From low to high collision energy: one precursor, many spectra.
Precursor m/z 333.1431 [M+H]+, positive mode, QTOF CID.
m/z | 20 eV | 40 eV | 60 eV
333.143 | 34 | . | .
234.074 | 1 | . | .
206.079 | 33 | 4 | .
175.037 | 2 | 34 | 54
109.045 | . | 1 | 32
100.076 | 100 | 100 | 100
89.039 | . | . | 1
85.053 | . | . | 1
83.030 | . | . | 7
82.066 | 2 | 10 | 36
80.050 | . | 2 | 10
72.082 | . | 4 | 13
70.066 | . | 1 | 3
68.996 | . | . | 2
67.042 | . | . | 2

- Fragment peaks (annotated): 206.079 C9H11F3NO+; 175.037 C8H6F3O+; 100.076 C5H10NO+; 82.066 C5H8N+; 72.082 C4H10N+
- Top-ranked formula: C15H19F3N2O3
- Structural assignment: CC1OCCNC1C(=O)N(C)Cc1cccc(OC(F)(F)F)c1
